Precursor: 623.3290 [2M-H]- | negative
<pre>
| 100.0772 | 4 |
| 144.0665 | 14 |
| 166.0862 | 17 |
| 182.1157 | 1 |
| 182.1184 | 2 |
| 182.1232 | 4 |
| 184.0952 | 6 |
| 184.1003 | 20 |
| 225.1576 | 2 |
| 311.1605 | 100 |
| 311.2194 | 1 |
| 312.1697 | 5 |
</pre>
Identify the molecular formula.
C15H24N2O5
Major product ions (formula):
311.1605 C15H23N2O5-; 166.0862 C9H12NO2-; 144.0665 C6H10NO3-; 100.0772 C5H10NO-
Groups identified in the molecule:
carboxylic acid; amide; morpholine
What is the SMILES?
CC(=O)NC(C(=O)N1CCOC(CC(=O)O)C1)C1CCCC1
Instrument:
Bruker timsTOF Pro 2
Energy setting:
40 eV
CCS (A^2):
239.5
